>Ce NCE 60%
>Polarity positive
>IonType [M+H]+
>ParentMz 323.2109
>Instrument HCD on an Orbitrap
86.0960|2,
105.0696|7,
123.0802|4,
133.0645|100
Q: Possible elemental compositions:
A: C16H26F4N2 (+1.3 ppm), C11H24F2N8O (-1.5 ppm), C14H23FN8 (+2.0 ppm), C21H26N2O (-2.8 ppm); 8 CHNOPSFCl formulas within 5 ppm
Q: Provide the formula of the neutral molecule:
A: C21H26N2O
Q: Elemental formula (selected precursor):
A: C21H27N2O+
Q: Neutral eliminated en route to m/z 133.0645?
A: C12H18N2
Q: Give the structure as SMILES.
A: Cc1ccc(C(=O)Nc2ccc(CN3CCCCC3)cc2)cc1C
